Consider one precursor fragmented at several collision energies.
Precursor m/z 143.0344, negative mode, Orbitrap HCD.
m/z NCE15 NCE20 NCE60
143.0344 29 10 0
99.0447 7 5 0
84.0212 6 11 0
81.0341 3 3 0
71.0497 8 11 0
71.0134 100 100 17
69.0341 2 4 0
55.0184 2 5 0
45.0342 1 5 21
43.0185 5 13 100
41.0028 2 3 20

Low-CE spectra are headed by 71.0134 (C3H3O2-); high-CE spectra are headed by 43.0185 (C2H3O-).
{"adduct": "[M-H]-", "fragments": "84.0212 C4H4O2-; 71.0497 C4H7O-; 71.0134 C3H3O2-; 45.0342 C2H5O-; 43.0185 C2H3O-; 41.0028 C2HO-", "formula": "C6H8O4", "name": "Monoethyl", "smiles": "CCOC(=O)C=CC(=O)O", "reported_from": "Vaccinium macrocarpon"}
